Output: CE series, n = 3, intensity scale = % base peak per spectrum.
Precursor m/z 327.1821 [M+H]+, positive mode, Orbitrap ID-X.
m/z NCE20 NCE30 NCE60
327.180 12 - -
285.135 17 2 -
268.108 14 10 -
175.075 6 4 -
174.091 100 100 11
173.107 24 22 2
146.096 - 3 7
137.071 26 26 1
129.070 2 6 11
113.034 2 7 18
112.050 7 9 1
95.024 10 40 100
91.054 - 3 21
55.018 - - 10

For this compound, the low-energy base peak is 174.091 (C11H12NO+) and the high-energy base peak is 95.024 (C4H3N2O+).
FORMULA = C18H22N4O2
SMILES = CC(C)n1nccc1C(=O)NC1CCC(=O)NC1c1ccccc1
